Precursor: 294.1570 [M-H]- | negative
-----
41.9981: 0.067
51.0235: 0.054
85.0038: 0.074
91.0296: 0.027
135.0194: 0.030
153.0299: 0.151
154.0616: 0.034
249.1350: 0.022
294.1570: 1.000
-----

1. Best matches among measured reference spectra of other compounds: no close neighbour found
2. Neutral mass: 295.1644
3. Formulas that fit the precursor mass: C13H21N5O3 (-0.6 ppm), C13H29NO2S2 (+1.0 ppm), C8H22ClN9O (+2.3 ppm), C12H25NO7 (+4.0 ppm); 6 CHNOPSFCl formulas within 5 ppm
4. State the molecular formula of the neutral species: C13H21N5O3
5. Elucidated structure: CCCc1[nH]nc(C(=O)N2CC(CN)CC2C)c1[N+](=O)[O-]
6. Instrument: Orbitrap ID-X
7. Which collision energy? merged NCE 20/45/60
